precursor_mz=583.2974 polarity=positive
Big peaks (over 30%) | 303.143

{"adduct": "[2M+Na]+", "formula": "C13H20N4O3", "instrument": "Bruker timsTOF Pro 2", "collision_energy": "20 eV", "ccs": "221.5"}
